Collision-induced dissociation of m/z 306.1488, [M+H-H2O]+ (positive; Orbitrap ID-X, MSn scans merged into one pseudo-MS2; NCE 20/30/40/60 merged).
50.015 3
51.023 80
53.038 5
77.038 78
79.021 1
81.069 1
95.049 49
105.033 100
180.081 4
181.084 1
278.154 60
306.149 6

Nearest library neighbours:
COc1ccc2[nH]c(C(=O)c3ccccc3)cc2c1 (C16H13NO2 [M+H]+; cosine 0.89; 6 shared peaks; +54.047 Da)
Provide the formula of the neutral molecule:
C20H21NO3
Fragment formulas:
278.154 C19H20NO+, 105.033 C7H5O+, 77.038 C6H5+
What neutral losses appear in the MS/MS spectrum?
CO (carbon monoxide) to 278.154
Structure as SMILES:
O=C(OC1(C(=O)Nc2ccccc2)CCCCC1)c1ccccc1
